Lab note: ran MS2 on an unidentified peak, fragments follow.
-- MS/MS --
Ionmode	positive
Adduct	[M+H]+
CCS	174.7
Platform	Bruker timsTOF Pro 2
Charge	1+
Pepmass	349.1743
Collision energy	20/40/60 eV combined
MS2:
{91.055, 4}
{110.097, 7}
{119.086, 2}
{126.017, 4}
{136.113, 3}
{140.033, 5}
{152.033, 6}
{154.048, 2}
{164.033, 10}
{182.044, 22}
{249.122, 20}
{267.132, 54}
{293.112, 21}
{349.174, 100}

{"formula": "C16H23F3N2O3", "groups": "amide, piperidine, trifluoromethyl", "smiles": "O=C(CC1CC1)N1CCC(C2OCCC2NC(=O)C(F)(F)F)CC1"}
